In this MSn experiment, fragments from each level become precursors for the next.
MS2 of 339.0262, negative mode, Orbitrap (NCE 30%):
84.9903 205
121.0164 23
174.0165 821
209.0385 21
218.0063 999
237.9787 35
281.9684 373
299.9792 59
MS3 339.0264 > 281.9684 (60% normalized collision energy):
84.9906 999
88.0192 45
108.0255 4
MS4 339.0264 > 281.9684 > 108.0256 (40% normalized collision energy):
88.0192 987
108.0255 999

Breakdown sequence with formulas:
C11H10F3N2O5S- -(C3H7N)-> C8H3F3NO5S-
{"adduct": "[M-H]-", "formula": "C11H11F3N2O5S", "smiles": "O=C(O)c1ccc(OC(F)(F)F)c(NS(=O)(=O)N2CCC2)c1"}
